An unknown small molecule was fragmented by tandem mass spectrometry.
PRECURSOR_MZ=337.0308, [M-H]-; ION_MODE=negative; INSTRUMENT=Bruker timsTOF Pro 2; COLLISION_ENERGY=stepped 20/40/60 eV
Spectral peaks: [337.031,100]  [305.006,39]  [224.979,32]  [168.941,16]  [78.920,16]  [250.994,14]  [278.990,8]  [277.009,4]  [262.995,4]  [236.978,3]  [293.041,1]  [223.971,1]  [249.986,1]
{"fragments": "305.006 C12H10BrN4O-; 224.979 C7H6BrN4-; 78.920 Br-", "formula": "C13H15BrN4O2", "rdbe": "8", "smiles": "COC(=O)C1CCc2nnc(-c3cc(Br)c[nH]3)n2CC1"}
